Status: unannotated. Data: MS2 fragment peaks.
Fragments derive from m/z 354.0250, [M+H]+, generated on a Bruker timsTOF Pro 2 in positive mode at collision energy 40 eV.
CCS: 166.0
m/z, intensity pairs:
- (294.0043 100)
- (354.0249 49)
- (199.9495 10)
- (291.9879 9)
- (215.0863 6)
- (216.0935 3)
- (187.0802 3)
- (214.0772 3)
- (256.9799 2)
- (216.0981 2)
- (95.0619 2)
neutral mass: 353.0175
precursor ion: C14H14BrFN3O2+
fragments: 294.0043 C12H10BrFN3+, 291.9879 C12H8BrFN3+, 216.0935 C12H11FN3+
formula: C14H13BrFN3O2
rdbe: 9
groups: ester; methoxy; benzene ring; aryl fluoride; aryl bromide
smiles: COC(=O)C1CCn2c(nnc2-c2cc(F)ccc2Br)C1
name: methyl 3-(2-bromo-5-fluorophenyl)-5H,6H,7H,8H-[1,2,4]triazolo[4,3-a]pyridine-7-carboxylate
